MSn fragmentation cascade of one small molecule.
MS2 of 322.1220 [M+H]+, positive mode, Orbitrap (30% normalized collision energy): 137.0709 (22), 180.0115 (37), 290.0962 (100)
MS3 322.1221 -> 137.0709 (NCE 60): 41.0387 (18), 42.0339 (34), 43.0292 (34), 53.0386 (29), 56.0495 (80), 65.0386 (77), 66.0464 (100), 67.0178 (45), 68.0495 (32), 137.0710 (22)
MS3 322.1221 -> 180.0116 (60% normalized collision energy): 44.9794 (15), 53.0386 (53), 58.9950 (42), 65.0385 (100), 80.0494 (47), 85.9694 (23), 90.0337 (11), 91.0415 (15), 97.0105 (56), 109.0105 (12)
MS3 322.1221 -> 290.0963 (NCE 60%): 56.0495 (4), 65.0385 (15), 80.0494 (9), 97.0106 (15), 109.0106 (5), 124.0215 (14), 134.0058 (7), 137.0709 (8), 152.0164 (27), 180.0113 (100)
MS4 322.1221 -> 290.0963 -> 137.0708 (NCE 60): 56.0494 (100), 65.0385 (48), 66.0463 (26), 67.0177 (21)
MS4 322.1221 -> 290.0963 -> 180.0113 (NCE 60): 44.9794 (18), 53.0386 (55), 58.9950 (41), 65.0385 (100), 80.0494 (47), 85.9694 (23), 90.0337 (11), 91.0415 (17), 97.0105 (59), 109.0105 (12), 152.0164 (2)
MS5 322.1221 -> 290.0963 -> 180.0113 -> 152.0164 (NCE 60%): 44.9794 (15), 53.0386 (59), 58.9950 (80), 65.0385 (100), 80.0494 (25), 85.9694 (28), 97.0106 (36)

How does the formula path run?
C15H20N3O3S+ -(C8H11NO2S)-> C7H9N2O+
C15H20N3O3S+ -(C7H14N2O)-> C8H6NO2S+
C15H20N3O3S+ -(CH4O)-> C14H16N3O2S+ -(C7H7NOS)-> C7H9N2O+
C15H20N3O3S+ -(CH4O)-> C14H16N3O2S+ -(C6H10N2)-> C8H6NO2S+ -(CO)-> C7H6NOS+
Formula	C15H19N3O3S
Smiles	COC(=O)c1c(NC(=O)c2c(C)nn(C)c2C)sc(C)c1C
